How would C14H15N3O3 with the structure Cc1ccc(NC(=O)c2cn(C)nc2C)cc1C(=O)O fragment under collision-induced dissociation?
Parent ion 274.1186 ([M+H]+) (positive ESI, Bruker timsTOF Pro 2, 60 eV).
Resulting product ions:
132.045 4 C8H6NO+
123.056 100 C6H7N2O+
104.050 13 C7H6N+
91.055 2 C7H7+
82.029 17
79.055 3 C6H7+
78.034 4 C5H4N+
77.039 31 C6H5+
CCS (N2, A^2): 163.9
